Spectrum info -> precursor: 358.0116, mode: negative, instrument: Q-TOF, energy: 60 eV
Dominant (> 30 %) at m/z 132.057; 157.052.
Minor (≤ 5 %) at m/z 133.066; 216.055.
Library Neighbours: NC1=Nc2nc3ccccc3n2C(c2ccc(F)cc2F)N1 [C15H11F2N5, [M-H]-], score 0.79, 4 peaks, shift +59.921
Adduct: [M-H]-
Neutral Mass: 359.0182
Formula: C15H11BrFN5
Smiles: NC1=Nc2nc3ccccc3n2C(c2ccc(F)c(Br)c2)N1
